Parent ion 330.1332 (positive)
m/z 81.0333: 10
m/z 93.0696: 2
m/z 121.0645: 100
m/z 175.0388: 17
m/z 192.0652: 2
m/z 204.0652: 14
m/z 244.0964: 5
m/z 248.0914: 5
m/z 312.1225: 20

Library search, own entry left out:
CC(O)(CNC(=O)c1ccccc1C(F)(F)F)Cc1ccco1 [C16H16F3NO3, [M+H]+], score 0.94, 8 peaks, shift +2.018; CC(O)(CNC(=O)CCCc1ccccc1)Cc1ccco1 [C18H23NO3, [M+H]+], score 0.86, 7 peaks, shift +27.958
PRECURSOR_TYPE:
[M+H]+
Q: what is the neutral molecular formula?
C18H19NO5
Looking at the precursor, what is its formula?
C18H20NO5+
SMILES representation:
c1c(C(=O)NCC(C)(O)Cc2ccco2)oc2c(OC)cccc12
Which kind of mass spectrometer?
Orbitrap ID-X
Collision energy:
NCE 20%
